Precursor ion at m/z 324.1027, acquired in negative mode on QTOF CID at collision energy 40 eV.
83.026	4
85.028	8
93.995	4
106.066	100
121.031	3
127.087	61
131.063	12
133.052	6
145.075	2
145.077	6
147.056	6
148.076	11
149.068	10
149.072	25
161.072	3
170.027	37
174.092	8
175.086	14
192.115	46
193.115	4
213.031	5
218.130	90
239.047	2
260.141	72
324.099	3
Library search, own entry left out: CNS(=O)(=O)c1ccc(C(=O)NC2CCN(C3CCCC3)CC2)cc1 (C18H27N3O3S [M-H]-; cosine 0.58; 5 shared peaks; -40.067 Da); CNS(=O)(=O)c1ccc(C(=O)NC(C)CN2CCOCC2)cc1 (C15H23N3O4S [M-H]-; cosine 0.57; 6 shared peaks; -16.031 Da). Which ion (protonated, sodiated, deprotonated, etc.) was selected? [M-H]-. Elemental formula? C14H19N3O4S. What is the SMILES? N1(C(=O)c2ccc(S(=O)(=O)NC)cc2)CCNC(=O)CC1C.
